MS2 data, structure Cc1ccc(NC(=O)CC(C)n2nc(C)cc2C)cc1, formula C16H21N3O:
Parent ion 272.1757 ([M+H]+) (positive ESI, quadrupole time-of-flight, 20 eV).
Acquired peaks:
165.103:100[C9H13N2O+] 176.108:91[C11H14NO+] 97.076:39[C5H9N2+] 272.176:12[C16H22N3O+] 108.081:3[C7H10N+] 134.060:3[C8H8NO+] 69.034:3[C4H5O+] 123.092:3[C7H11N2+]
Collision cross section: 168.3
